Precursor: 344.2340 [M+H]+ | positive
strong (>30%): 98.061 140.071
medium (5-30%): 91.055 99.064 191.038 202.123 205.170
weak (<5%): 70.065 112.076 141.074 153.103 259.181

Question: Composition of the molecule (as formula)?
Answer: C20H29N3O2
Question: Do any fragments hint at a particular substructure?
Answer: 91.055 = benzyl/tropylium; 70.065 = pyrrolinium (proline/pyrrolidine immonium)
Question: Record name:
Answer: 1-[3-(4-benzyl-2-methyl-1,4-diazepan-1-yl)-3-oxopropyl]pyrrolidin-2-one
Question: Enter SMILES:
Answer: CC1CN(Cc2ccccc2)CCCN1C(=O)CCN1CCCC1=O
Question: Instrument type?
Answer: Bruker timsTOF Pro 2
Question: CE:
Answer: 40 eV
Question: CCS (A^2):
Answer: 177.3
